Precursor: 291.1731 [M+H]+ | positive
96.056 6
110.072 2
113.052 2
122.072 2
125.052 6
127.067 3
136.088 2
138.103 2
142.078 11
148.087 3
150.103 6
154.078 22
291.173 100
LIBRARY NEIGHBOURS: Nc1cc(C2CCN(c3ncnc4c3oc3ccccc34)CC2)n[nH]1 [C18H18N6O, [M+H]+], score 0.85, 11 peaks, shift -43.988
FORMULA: C14H19FN6
SMILES: n1c(C)nc(N2CCC(c3cc(N)[nH]n3)CC2)c(F)c1C
INSTRUMENT: Bruker timsTOF Pro 2
COLLISION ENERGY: 20/40/60 eV combined
CCS: 169.8
